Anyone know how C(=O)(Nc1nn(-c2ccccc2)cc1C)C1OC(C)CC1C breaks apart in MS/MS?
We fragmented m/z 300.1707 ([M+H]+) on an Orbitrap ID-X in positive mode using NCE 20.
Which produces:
strong (>30%): 99.080 [C6H11O+] 174.103 [C10H12N3+] 300.171 [C17H22N3O2+]
medium (5-30%): 43.018 [C2H3O+] 282.160 [C17H20N3O+]
weak (<5%): 184.087 [C11H10N3+] 200.082 [C11H10N3O+]
